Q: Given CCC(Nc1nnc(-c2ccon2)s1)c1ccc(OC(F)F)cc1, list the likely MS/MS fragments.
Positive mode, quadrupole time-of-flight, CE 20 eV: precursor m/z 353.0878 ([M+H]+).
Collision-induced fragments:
Large (above 30% of base peak): 185.0778
Medium (5-30%): 157.0465 169.0183
Ion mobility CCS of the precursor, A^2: 179.2
